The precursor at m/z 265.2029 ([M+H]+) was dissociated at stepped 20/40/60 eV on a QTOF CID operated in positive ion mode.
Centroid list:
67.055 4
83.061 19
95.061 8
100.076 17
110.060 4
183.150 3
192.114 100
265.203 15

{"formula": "C14H24N4O", "smiles": "Cc1cnn(C2CCN(C(=O)N(C)C(C)C)CC2)c1"}
